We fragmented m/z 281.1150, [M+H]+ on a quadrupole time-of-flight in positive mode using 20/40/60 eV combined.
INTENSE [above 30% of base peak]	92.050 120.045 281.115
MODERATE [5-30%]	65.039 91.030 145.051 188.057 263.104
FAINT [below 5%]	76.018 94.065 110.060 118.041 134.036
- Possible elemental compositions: C14H12N6O (+1.7 ppm), C13H22ClFOS (+4.8 ppm), C11H18F2N2O2S (+7.2 ppm), C10H17F5O3 (-7.4 ppm), C8H17ClN6O3 (+9.5 ppm); 29 CHNOPSFCl formulas within 10 ppm
- Best-fit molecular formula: C14H12N6O
- Which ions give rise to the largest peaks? 263.104 C14H11N6+, 188.057 C8H6N5O+, 145.051 C7H5N4+, 120.045 C7H6NO+, 94.065 C6H8N+, 92.050 C6H6N+, 91.030 C5H3N2+
- Predicted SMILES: Cc1cccc(C(=O)Nc2ccc(-n3cncn3)cn2)n1
